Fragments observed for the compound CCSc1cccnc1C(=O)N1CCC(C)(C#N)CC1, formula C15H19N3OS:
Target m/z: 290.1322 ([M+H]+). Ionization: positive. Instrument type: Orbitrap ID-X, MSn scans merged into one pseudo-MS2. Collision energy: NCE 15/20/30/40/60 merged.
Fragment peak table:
strong (over 30%): 290.1325	138.0371
medium (5 to 30%): 166.0322	148.0215	137.0292	136.0215	110.0058	106.0649	105.0572	104.0494	96.0443	94.0650	93.0572	79.0416
weak (up to 5%): 77.0385
